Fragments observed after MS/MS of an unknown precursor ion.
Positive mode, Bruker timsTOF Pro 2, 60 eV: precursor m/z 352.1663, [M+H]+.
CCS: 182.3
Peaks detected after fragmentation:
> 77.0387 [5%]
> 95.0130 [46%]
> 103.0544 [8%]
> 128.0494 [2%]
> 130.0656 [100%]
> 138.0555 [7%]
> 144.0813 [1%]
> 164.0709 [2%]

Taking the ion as [M+H]+, the neutral mass is 352.1663 - 1.0073 = 351.1590 Da.
Mass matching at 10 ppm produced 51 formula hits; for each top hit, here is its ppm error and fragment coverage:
C13H21N9OS +0.1 ppm, 100%
C17H22FN3O4 -1.2 ppm, 100%
C20H21N3O3 +2.1 ppm, 100%
C18H26NO4P -2.6 ppm, 100%
Tie-break: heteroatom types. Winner C20H21N3O3 (+2.1 ppm, RDBE 12); runner-up C13H21N9OS needs more element kinds.
Identify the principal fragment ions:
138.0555 C7H8NO2+, loss of C13H14N2O
130.0656 C9H8N+, loss of C11H14N2O3; indolylmethyl (quinolinium)
95.0130 C5H3O2+, loss of C15H19N3O
77.0387 C6H5+, loss of C14H17N3O3; phenyl
Proposed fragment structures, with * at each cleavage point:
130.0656 *Cc1c[nH]c2ccccc12
95.0130 *C(=O)c1ccco1
The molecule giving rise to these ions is O=C(CCc1c[nH]c2ccccc12)N1CCN(C(=O)c2ccco2)CC1 (C20H21N3O3).
